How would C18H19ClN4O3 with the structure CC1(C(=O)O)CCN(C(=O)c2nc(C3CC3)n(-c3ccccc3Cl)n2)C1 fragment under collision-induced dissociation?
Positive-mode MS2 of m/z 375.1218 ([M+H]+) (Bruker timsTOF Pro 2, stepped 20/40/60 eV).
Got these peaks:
30-100%: 151.0063, 246.0440, 375.1228 | 5-30%: 99.0000, 111.0002, 264.0548, 329.1185 | 0-5%: 139.0064, 179.0014
